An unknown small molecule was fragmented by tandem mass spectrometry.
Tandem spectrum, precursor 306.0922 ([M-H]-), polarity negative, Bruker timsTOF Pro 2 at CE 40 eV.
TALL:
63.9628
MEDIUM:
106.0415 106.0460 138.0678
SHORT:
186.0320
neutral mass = 307.0991
formula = C14H17N3O3S
groups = sulfone; methoxy; benzene ring
smiles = COc1ccccc1CS(=O)(=O)Cc1nc(C2CC2)n[nH]1
